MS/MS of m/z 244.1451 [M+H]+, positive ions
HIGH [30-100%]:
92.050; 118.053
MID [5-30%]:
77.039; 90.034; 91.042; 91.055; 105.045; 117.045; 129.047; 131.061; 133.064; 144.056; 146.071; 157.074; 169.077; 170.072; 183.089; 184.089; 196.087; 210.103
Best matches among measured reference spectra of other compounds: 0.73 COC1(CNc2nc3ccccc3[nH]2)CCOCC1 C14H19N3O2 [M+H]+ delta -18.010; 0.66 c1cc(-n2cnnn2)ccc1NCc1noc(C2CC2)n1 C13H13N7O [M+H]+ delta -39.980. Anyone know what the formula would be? C14H17N3O. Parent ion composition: C14H18N3O+. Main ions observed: 184.089 C11H10N3+; 170.072 C10H8N3+; 169.077 C11H9N2+; 146.071 C8H8N3+; 118.053 C7H6N2+; 92.050 C6H6N+; 91.042 C6H5N+; 77.039 C6H5+. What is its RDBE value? 8. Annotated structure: OC1(C2CC2)CCN(c2nc3ccccc3[nH]2)C1. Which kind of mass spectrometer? Bruker timsTOF Pro 2. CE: 60 eV. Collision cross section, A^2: 156.9.
